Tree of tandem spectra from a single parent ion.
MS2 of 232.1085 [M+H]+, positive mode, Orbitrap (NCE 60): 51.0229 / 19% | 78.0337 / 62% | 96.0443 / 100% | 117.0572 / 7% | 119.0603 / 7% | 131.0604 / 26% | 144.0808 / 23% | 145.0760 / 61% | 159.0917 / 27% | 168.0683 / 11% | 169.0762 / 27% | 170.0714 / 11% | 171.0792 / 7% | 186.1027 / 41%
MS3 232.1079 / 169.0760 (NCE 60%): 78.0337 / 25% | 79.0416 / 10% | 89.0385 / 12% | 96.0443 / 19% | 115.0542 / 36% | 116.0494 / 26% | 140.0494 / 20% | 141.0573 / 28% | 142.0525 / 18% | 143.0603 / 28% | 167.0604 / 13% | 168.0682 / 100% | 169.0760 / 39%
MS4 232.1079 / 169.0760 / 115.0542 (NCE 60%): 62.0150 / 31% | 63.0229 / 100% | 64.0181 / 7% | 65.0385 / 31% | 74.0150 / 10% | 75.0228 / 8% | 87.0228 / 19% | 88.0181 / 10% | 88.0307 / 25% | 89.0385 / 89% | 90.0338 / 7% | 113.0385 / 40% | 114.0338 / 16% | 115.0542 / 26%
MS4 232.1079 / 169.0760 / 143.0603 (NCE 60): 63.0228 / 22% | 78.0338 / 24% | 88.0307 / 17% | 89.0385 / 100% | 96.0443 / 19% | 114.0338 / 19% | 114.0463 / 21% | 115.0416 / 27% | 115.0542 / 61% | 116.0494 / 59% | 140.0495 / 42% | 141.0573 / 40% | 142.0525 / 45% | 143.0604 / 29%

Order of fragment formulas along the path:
C12H14N3O2+, minus CH5NO2 gives C11H9N2+, minus C2H2N2 gives C9H7+
C12H14N3O2+, minus CH5NO2 gives C11H9N2+, minus C2H2 gives C9H7N2+
{"formula": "C12H13N3O2", "smiles": "Cc1nn(-c2ccccn2)c(C)c1CC(=O)O"}
